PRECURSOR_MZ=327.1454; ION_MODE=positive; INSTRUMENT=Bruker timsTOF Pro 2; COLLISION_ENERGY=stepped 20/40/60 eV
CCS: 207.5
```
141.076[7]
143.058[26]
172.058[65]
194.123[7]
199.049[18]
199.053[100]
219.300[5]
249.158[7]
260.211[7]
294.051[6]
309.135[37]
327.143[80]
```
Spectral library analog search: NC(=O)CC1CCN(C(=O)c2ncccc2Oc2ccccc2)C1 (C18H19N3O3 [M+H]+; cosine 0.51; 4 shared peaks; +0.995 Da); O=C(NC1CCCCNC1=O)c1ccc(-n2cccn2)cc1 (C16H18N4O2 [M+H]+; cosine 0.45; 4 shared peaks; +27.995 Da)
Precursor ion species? [M+H]+
Monoisotopic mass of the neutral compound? 326.1379
Formula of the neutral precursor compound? C17H18N4O3
SMILES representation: CC1NC(=O)CCC1NC(=O)c1cccc(Oc2cnccn2)c1
What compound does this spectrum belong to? N-(2-methyl-6-oxopiperidin-3-yl)-3-(pyrazin-2-yloxy)benzamide
